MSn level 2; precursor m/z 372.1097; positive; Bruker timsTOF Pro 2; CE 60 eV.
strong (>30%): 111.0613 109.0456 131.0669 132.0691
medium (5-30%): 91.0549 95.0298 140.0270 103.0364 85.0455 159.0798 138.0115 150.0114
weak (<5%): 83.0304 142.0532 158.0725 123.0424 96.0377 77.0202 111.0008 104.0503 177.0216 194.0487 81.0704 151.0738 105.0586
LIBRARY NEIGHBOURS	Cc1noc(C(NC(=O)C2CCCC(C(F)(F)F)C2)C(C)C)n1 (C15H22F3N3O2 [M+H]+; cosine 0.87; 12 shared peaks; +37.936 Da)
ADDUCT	[M+H]+
FORMULA	C17H17ClF3N3O
FRAGMENTS	131.0669 C7H9F2+, 103.0364 C5H5F2+, 85.0455 C5H6F+
RDBE	9
SMILES	O=C(Nc1cnn(-c2ccccc2Cl)c1)C1CCC(C(F)(F)F)CC1
